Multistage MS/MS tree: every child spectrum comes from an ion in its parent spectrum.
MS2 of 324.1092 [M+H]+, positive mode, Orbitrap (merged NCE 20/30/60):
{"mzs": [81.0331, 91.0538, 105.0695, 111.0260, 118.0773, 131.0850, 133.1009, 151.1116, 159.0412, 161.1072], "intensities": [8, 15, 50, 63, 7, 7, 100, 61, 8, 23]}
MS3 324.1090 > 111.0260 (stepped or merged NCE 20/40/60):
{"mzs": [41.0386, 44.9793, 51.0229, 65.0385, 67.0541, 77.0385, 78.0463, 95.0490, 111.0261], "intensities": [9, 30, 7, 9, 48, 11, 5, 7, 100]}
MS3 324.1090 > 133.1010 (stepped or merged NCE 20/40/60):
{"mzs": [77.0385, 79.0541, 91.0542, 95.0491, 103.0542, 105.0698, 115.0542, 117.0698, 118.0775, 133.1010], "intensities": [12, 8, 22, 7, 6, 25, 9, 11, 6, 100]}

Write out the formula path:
C16H22NO2S2+ -(C10H15NO2S)-> C6H7S+
C16H22NO2S2+ -(C6H9NO2S2)-> C10H13+
1. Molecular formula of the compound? C16H21NO2S2
2. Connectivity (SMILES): Cc1cc(C)c(C)c(S(=O)(=O)NCCc2ccsc2)c1C
